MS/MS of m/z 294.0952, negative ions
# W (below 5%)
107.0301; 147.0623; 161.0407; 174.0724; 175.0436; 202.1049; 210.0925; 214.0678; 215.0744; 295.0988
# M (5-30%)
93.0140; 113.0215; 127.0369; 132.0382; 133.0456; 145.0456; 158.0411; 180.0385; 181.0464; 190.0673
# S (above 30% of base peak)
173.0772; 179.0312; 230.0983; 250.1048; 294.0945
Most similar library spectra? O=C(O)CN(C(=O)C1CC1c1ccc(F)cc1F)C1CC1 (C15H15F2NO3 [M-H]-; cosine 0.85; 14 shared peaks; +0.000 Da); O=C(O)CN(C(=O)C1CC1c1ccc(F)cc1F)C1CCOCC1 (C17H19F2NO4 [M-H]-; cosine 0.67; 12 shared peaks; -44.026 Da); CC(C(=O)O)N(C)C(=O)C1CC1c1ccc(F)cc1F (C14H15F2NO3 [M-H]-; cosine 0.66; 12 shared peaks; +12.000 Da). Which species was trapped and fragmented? [M-H]-. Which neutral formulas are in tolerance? C15H15F2NO3 (+1.6 ppm), C10H16ClF2N5O (+4.5 ppm), C10H18FN3O4S (+7.7 ppm), C8H18FN7S2 (-8.3 ppm); 32 CHNOPSFCl formulas within 10 ppm. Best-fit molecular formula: C15H15F2NO3. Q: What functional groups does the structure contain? carboxylic acid; amide; benzene ring; aryl fluoride. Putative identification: 2-{N-cyclopropyl-1-[2-(2,5-difluorophenyl)cyclopropyl]formamido}acetic acid. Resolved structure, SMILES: O=C(O)CN(C(=O)C1CC1c1cc(F)ccc1F)C1CC1. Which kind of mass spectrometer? Bruker timsTOF Pro 2. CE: 20/40/60 eV combined. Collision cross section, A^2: 167.3.
